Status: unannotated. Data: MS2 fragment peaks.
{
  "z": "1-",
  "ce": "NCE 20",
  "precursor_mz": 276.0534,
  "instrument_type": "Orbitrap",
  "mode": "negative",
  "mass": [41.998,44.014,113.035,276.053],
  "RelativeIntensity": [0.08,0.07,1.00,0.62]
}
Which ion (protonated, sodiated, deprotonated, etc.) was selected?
[M-H]-
Calc. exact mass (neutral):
277.0618
Elemental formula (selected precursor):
C13H11ClN3O2-
m/z 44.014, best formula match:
CH2NO-
Assign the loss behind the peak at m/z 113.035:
C9H6ClN
Diagnostic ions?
41.998 = cyanate
Give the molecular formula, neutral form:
C13H12ClN3O2
rdbe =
9
Structure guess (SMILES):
CN1C(=O)NC(Cc2c[nH]c3c(Cl)cccc23)C1=O
Common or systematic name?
Necrostatin 2
